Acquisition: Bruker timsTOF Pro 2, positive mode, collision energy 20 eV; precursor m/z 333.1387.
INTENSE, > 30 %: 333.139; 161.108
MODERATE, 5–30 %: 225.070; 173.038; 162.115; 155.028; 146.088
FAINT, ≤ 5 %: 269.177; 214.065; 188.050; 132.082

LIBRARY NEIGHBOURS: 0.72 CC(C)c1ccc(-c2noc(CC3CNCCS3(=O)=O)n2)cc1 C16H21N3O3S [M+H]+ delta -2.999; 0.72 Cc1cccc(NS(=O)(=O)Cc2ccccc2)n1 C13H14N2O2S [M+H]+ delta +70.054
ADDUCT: [M+H]+
NEUTRAL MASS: 332.1307
FORMULA: C16H20N4O2S
SMILES: CN1CCN(S(=O)(=O)c2cnc3n2CCC3)Cc2ccccc21
NAME: 1-methyl-4-{5H,6H,7H-pyrrolo[1,2-a]imidazole-3-sulfonyl}-2,3,4,5-tetrahydro-1H-1,4-benzodiazepine
